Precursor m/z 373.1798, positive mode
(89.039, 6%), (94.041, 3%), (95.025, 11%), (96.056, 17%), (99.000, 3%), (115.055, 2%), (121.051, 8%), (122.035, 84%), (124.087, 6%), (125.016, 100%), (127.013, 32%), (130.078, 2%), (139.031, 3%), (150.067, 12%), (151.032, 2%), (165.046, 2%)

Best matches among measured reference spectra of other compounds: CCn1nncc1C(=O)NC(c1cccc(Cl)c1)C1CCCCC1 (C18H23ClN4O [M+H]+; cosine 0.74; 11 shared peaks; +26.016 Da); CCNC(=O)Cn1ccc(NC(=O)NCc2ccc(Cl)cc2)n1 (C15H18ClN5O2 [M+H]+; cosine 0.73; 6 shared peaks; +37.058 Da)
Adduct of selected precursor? [M+H]+
Possible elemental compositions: C20H25ClN4O (+2.2 ppm), C12H29ClN6O3S (+4.0 ppm), C10H22F6N6O2 (+4.5 ppm), C15H25FN6O2S (-5.0 ppm), C17H31ClF2O2S (+6.4 ppm); 81 CHNOPSFCl formulas within 10 ppm
Elemental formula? C20H25ClN4O
Write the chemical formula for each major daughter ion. 150.067 C7H8N3O+; 125.016 C7H6Cl+; 124.087 C6H10N3+; 122.035 C5H4N3O+; 121.051 C5H5N4+; 96.056 C4H6N3+; 95.025 C4H3N2O+; 89.039 C7H5+
Compute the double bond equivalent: 10
Inferred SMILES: O=C(NC1CCCCCC1c1ccc(Cl)cc1)c1cnn2c1NCCC2
Which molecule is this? N-[2-(4-chlorophenyl)cycloheptyl]-4H,5H,6H,7H-pyrazolo[1,5-a]pyrimidine-3-carboxamide
Which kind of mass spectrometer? Bruker timsTOF Pro 2
Energy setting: 60 eV
CCS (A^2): 190.3
